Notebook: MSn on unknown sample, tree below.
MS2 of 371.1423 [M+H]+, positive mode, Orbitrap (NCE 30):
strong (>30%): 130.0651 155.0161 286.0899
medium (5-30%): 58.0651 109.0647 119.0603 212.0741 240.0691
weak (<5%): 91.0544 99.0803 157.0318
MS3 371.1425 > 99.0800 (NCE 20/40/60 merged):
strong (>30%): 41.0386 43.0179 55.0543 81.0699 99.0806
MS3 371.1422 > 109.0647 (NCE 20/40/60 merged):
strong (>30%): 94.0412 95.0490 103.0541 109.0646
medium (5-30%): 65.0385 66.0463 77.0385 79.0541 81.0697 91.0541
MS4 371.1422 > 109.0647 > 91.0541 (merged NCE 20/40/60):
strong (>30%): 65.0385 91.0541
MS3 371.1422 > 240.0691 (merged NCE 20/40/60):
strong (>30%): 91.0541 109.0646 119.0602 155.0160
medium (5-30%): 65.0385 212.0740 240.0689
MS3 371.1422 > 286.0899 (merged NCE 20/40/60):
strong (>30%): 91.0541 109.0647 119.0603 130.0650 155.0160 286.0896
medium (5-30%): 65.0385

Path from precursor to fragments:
C20H23N2O3S+ -(C9H9N)-> C11H14NO3S+
C20H23N2O3S+ -(C4H7NO)-> C16H16NO2S+
FORMULA: C20H22N2O3S
SMILES: Cc1ccc(S(=O)(=O)N2Cc3ccccc3CC2C(=O)N2CCC2)cc1
